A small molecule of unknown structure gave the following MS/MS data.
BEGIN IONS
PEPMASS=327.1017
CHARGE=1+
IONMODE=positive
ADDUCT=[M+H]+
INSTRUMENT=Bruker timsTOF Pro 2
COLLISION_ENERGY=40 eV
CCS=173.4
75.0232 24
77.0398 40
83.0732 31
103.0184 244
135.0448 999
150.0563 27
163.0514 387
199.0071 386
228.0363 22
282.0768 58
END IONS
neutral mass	326.0936
precursor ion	C14H19N2O5S+
fragments	282.0768 C13H16NO4S+, 199.0071 C8H7O4S+, 135.0448 C8H7O2+, 103.0184 C7H3O+, 77.0398 C6H5+
diagnostic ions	77.0398 = phenyl
formula	C14H18N2O5S
smiles	COC(=O)c1ccc(S(=O)(=O)N2CCCC(C(N)=O)C2)cc1
